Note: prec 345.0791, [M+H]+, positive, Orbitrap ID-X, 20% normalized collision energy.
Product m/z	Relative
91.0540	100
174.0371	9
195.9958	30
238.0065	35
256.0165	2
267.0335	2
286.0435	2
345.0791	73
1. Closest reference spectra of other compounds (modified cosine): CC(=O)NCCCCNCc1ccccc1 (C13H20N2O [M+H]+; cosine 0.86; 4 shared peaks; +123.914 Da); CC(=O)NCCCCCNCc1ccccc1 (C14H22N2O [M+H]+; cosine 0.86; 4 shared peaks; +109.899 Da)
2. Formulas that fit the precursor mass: C16H10F2N4O3 (-0.8 ppm), C11H11ClF2N8O (+1.7 ppm), C18H14ClFN2O2 (-2.8 ppm), C16H13ClF4N2 (+4.3 ppm); 60 CHNOPSFCl formulas within 5 ppm
3. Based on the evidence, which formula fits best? C18H14ClFN2O2
4. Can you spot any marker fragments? 91.0540 = benzyl/tropylium
5. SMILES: Cc1onc(-c2c(F)cccc2Cl)c1C(=O)NCc1ccccc1
